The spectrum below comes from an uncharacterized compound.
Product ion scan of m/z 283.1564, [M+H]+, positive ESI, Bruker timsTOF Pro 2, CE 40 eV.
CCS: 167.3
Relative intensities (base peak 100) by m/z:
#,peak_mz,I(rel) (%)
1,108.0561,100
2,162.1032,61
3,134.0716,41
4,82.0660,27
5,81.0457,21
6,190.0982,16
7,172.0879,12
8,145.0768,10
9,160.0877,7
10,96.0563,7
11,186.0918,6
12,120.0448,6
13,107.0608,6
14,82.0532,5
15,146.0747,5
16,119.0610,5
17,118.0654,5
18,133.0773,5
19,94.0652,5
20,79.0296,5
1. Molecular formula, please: C16H18N4O
2. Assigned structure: O=C(Nc1ccccc1)C1CCN(c2cnccn2)CC1
